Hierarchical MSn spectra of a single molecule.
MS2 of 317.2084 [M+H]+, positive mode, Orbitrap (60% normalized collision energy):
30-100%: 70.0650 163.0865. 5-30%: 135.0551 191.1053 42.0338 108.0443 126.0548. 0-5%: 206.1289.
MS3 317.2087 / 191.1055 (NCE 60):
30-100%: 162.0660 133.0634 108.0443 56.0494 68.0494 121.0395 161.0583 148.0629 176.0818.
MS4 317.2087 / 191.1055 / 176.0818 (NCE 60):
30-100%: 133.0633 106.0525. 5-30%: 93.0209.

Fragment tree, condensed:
C16H25N6O+, minus C6H12N3 gives C10H13N3O+, minus CH3 gives C9H10N3O+
{"formula": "C16H24N6O", "smiles": "CCn1c(C)nnc1CN1CCN(c2cncc(OC)c2)CC1", "name": "1-[(4-ethyl-5-methyl-4H-1,2,4-triazol-3-yl)methyl]-4-(5-methoxypyridin-3-yl)piperazine"}
